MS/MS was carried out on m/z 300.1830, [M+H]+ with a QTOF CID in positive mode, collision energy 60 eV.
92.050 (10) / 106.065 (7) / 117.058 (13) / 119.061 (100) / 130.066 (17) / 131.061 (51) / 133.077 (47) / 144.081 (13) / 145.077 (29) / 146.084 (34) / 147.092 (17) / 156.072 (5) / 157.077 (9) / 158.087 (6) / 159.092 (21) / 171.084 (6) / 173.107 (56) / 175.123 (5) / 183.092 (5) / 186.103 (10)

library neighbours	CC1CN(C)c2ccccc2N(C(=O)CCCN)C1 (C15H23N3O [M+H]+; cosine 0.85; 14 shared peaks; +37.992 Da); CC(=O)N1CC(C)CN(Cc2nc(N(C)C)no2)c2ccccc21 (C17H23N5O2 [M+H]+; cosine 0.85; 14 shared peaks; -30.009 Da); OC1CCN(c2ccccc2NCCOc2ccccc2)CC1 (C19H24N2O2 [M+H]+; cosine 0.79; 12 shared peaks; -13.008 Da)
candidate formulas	C16H21N5O (+3.7 ppm), C12H27ClFN3O2 (-6.2 ppm), C13H27F2NO2S (+8.9 ppm); 15 CHNOPSFCl formulas within 10 ppm
formula	C16H21N5O
smiles	CC(=O)N1CC(C)CN(Cc2cnnn2C)c2ccccc21
